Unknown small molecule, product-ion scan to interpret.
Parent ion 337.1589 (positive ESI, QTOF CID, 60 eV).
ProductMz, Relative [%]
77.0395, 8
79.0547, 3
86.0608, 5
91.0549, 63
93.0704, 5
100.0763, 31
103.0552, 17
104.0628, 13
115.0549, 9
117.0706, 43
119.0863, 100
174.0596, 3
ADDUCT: [M+H]+
FORMULA: C17H24N2O3S
SMILES: C(SCC(=O)N1CCOCC1)C(=O)NC(C)c1ccc(C)cc1
